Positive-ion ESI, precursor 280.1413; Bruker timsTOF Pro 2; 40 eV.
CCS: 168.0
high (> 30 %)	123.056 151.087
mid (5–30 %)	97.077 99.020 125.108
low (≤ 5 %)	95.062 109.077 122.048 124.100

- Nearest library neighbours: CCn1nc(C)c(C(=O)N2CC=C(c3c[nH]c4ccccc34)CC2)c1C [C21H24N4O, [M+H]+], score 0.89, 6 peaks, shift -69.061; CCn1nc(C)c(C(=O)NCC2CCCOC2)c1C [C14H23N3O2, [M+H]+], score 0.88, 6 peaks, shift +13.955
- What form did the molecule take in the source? [M+H]+
- Calc. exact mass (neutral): 279.1331
- Formula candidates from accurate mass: C12H17N5O3 (+3.2 ppm), C10H14FN9 (-5.7 ppm), C12H17F4N3 (-6.6 ppm), C7H17F4N5O2 (+7.8 ppm), C7H15F2N9O (-9.8 ppm); 14 CHNOPSFCl formulas within 10 ppm
- Which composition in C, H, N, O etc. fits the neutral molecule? C12H17N5O3
- 2D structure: CCn1nc(C)c(C(=O)N(C)Cc2noc(O)n2)c1C
